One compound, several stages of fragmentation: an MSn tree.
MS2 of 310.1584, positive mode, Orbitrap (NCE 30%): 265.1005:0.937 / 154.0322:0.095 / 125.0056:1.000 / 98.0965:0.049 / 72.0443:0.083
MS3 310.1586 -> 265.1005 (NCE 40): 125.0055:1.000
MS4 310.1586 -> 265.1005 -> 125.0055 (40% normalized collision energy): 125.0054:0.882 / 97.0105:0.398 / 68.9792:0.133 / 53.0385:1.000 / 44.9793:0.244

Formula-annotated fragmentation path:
C15H24N3O2S+ -(C2H7N)-> C13H17N2O2S+ -(C7H12N2O)-> C6H5OS+
Adduct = [M+H]+
Formula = C15H23N3O2S
Smiles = Cc1csc(C(=O)NCC2CCN(C(=O)N(C)C)CC2)c1
